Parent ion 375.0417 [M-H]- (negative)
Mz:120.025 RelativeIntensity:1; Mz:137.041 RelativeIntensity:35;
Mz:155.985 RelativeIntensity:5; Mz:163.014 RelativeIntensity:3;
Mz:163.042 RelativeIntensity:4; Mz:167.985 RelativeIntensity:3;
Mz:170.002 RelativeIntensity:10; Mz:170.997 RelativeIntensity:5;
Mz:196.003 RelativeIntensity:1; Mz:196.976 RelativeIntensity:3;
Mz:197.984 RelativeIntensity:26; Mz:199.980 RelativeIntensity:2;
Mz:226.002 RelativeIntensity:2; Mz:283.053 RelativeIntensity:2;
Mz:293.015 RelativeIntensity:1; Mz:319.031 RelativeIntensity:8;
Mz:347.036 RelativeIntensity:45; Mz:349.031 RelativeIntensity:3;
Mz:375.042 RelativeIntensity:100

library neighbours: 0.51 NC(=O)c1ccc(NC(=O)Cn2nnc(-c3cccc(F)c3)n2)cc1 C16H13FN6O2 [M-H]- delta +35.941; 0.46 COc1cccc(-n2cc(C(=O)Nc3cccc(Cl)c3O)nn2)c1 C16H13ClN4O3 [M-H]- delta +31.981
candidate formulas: C15H10ClFN6O3 (+0.8 ppm), C11H15ClF2N2O8 (+1.3 ppm), C20H9FN2O5 (-1.5 ppm), C19H18ClO2PS (+9.6 ppm); 190 CHNOPSFCl formulas within 10 ppm
formula: C15H10ClFN6O3
smiles: O=C(Cn1nnc(-c2ccc(F)cc2)n1)Nc1ccc([N+](=O)[O-])cc1Cl
instrument: Bruker timsTOF Pro 2
collision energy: 20 eV
ccs: 185.8
